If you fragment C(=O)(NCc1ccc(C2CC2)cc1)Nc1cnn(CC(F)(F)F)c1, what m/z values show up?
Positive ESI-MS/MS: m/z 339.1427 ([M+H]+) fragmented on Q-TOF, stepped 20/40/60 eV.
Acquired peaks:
ABUNDANT	131.0864 192.0385 [C6H5F3N3O+]
LESS ABUNDANT	91.0550 116.0627 115.0549 339.1435 [C16H18F3N4O+] 129.0705 221.0653 [C7H8F3N4O+]
